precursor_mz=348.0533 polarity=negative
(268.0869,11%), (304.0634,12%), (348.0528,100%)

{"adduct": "[M-H]-", "candidate_formulas": "C15H10F3N5S (-0.9 ppm), C9H18ClF2N5OS2 (-1.0 ppm), C10H20ClNO8S (+2.2 ppm), C19H12ClN3O2 (-3.5 ppm); 53 CHNOPSFCl formulas within 5 ppm", "formula": "C19H12ClN3O2", "class": "Organoheterocyclic compounds > Diazanaphthalenes > Naphthyridines", "smiles": "O=C(O)c1ccc2c(c1)nc(Nc1cccc(Cl)c1)c1ccncc12", "name": "Silmitasertib", "instrument": "Orbitrap ID-X", "collision_energy": "merged NCE 20/45/60"}
